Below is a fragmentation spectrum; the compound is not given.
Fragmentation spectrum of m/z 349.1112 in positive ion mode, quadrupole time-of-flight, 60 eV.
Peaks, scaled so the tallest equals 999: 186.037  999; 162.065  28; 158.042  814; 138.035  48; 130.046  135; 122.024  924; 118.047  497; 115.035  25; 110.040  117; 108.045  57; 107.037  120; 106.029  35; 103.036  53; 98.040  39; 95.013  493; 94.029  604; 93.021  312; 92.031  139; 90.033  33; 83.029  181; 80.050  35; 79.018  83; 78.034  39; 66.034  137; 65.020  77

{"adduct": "[M+H]+", "formula": "C16H14F2N4O3", "groups": "amide, pyridine, furan, pyrazole", "smiles": "c1cc(C(=O)Nc2cc(-c3ccco3)nn2C)cnc1OCC(F)F", "name": "6-(2,2-difluoroethoxy)-N-[3-(furan-2-yl)-1-methyl-1H-pyrazol-5-yl]pyridine-3-carboxamide"}
